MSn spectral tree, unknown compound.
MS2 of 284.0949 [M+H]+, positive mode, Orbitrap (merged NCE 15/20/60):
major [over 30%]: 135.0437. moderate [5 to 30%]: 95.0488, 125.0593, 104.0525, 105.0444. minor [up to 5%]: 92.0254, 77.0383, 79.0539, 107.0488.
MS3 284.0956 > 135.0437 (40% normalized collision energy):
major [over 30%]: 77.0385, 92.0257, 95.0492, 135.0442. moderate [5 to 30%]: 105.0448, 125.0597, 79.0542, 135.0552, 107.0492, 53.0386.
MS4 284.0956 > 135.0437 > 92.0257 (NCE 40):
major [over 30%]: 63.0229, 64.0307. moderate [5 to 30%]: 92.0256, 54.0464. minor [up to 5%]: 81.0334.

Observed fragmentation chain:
C13H18NO4S+ -(C5H11NO2S)-> C8H7O2+ -(C2H3O)-> C6H4O+
FORMULA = C13H17NO4S
SMILES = COc1ccc(C(=O)NC(CCSC)C(=O)O)cc1
NAME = 2-[(4-methoxyphenyl)formamido]-4-(methylsulfanyl)butanoic acid
